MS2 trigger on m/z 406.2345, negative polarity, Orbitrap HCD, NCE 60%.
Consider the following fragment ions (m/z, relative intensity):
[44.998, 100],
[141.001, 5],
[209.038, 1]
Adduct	[M+HCOO]-
Candidate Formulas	C20H31N3O3 (-0.7 ppm), C13H31N9OS (-2.6 ppm), C17H32FN3O4 (-3.8 ppm); 10 CHNOPSFCl formulas within 5 ppm
Formula	C20H31N3O3
Rdbe	7
Smiles	c1(CCCNC(=O)N2CCN(C(=O)C(C)(C)C)CC2)cccc(OC)c1
